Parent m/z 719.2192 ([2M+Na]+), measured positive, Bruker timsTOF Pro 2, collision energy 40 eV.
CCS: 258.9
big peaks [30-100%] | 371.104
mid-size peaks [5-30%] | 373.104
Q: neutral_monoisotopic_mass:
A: 348.1144
Q: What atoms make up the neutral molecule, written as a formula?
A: C17H20N2O4S
Q: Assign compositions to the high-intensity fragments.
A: 371.104 C17H20N2NaO4S+
